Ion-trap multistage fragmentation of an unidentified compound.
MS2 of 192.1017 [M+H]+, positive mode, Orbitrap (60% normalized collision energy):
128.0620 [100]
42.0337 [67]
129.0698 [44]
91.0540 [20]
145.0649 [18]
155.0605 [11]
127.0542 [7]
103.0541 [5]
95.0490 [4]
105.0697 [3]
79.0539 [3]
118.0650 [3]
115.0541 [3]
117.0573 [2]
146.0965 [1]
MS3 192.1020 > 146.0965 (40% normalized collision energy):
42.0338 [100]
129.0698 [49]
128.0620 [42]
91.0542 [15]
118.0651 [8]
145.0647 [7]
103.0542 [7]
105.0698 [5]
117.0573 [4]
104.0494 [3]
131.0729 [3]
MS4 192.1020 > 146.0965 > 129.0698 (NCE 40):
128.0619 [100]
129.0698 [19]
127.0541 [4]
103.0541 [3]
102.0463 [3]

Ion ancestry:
C11H14NO2+ -(CH2O2)-> C10H12N+ -(H3N)-> C10H9+
- Based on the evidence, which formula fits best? C11H13NO2
- SMILES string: NC1(C(=O)O)CC(c2ccccc2)C1
- Chemical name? 1-amino-3-phenylcyclobutane-1-carboxylic acid
